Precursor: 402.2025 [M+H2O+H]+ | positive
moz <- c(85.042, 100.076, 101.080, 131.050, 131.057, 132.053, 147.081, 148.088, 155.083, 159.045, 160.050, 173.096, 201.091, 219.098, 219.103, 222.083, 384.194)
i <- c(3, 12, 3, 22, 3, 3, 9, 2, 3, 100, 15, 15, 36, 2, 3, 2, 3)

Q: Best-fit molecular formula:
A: C21H25N3O4
Q: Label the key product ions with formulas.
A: 159.045 C10H7O2+, 131.050 C9H7O+, 100.076 C5H10NO+
Q: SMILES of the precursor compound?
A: CCOc1ccc2c(c1)C(NC(=O)c1c[nH]c(C(=O)N3CCCC3)c1)CCO2
Q: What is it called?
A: N-(6-ethoxy-3,4-dihydro-2H-1-benzopyran-4-yl)-5-(pyrrolidine-1-carbonyl)-1H-pyrrole-3-carboxamide
Q: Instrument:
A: Bruker timsTOF Pro 2
Q: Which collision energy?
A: 40 eV
Q: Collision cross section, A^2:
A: 199.3
